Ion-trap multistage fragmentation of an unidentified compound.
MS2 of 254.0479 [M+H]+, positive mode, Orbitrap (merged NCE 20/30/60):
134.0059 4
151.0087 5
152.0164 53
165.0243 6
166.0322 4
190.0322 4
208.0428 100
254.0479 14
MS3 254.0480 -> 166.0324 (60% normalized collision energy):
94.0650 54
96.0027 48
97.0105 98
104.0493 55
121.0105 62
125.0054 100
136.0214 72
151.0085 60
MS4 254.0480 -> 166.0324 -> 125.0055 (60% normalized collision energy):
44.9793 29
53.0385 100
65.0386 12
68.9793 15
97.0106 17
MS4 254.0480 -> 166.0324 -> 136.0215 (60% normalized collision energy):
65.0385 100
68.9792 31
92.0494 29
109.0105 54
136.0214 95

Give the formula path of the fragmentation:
C11H12NO4S+ -(C3H4O3)-> C8H8NOS+ -(C2H3N)-> C6H5OS+
C11H12NO4S+ -(C3H4O3)-> C8H8NOS+ -(CH2O)-> C7H6NS+
Question: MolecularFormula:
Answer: C11H11NO4S
Question: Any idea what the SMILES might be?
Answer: CC(O)(Cn1ccc2sccc2c1=O)C(=O)O
